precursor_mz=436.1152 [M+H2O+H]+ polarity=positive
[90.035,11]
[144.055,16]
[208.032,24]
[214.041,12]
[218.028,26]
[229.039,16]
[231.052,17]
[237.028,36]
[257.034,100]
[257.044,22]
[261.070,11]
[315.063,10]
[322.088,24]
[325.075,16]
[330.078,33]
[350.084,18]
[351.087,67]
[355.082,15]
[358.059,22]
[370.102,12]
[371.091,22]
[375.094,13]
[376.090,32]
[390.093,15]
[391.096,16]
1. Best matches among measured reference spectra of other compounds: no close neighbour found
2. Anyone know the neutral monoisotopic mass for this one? 417.0961
3. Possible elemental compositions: C18H11F4N7O (+3.0 ppm), C10H23Cl2F2N5O6 (-4.8 ppm), C12H21F2N5O5S2 (+5.1 ppm); 218 CHNOPSFCl formulas within 10 ppm
4. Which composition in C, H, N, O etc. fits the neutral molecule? C18H11F4N7O
5. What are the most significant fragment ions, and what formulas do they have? 370.102 C17H11F3N7+; 257.034 C11H5F4N2O+; 237.028 C11H4F3N2O+; 229.039 C10H5F4N2+
6. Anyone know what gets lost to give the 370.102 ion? CH3FO2
7. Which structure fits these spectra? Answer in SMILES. O=C(Nc1cccc(-c2nnn[nH]2)c1)c1cnn(-c2ccc(F)cc2)c1C(F)(F)F
8. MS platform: Bruker timsTOF Pro 2
9. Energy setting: 40 eV
10. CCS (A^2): 202.7
